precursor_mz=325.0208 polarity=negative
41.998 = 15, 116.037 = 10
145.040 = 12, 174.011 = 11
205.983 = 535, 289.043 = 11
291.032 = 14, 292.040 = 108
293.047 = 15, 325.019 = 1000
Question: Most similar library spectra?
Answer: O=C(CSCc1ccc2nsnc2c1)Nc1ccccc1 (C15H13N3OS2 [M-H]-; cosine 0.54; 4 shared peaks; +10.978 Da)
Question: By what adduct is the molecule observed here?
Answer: [M-H]-
Question: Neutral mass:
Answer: 326.0281
Question: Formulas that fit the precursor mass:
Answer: C17H11ClN2OS (0.0 ppm), C9H7ClN8O4 (+0.6 ppm), C8H13F3O8S (-0.8 ppm), C8H15N4O4PS2 (+2.6 ppm); 51 CHNOPSFCl formulas within 5 ppm
Question: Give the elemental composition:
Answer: C17H11ClN2OS
Question: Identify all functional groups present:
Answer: benzene ring, thiophene, pyrimidine, aryl chloride
Question: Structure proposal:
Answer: O=c1nc(Cc2csc3ccc(Cl)cc23)[nH]c2ccccc12
Question: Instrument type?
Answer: Orbitrap ID-X, MSn scans merged into one pseudo-MS2
Question: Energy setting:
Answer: NCE 20/40/60 merged
